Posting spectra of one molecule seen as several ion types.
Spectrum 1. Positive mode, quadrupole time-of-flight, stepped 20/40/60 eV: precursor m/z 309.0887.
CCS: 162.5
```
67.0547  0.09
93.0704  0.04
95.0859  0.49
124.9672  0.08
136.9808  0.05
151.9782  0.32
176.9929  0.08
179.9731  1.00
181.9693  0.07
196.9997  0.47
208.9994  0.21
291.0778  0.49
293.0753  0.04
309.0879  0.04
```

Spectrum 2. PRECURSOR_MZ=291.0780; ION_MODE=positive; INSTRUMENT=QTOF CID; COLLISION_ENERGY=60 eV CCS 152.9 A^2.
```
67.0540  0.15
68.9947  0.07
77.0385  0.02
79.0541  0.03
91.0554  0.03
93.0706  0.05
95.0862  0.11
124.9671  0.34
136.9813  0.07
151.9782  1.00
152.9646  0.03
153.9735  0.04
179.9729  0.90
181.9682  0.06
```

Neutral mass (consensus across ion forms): 308.0814 from 309.0887 as [M+H]+; 308.0813 from 291.0780 as [M+H-H2O]+
Formula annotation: C12H15F3N2O2S. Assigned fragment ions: from the [M+H-H2O]+ precursor, 179.9729 C5HF3NOS+, 151.9782 C4HF3NS+, 95.0862 C7H11+, 68.9947 CF3+, 67.0540 C5H7+. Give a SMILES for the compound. O=C(NCC1CCCCC1O)c1ncsc1C(F)(F)F.
